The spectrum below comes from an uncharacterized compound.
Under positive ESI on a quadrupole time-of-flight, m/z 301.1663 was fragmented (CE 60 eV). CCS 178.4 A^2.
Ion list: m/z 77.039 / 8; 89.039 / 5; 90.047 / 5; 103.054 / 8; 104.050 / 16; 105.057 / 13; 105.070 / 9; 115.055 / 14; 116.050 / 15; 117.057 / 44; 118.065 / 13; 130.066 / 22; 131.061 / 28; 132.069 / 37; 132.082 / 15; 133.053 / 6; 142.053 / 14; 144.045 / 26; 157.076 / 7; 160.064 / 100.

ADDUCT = [M+H]+
FORMULA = C16H20N4O2
GROUPS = lactam; aniline nitrogen; benzene ring
SMILES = CCCCc1noc(CNc2cccc3c2CCNC3=O)n1
